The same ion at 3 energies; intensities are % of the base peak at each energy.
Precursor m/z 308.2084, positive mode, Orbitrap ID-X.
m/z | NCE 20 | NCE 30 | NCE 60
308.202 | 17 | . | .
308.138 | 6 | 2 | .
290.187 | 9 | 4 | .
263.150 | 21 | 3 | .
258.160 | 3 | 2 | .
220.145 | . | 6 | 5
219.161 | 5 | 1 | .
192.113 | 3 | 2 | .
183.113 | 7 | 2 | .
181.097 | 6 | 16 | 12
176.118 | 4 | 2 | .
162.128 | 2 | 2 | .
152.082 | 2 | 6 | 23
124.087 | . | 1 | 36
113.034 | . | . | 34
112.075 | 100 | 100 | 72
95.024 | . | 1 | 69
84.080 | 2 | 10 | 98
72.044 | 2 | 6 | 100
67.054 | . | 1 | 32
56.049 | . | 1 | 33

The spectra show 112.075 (C6H10NO+) as the strongest signal at low energy, with 72.044 (C3H6NO+) taking its place at high energy.
Name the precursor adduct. [M+H]+. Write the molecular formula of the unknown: C15H25N5O2. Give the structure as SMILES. CCc1nn(C)cc1NC(=O)C1CCN(C(=O)N(C)C)CC1.
